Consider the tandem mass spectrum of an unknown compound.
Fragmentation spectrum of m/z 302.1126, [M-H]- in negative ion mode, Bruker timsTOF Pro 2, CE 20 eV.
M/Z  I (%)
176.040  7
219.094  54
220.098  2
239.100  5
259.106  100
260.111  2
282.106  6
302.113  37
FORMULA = C13H16F3N3O2
SMILES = CCCN(CC(F)(F)F)C(=O)c1cccc(NC(N)=O)c1
NAME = 3-(carbamoylamino)-N-propyl-N-(2,2,2-trifluoroethyl)benzamide
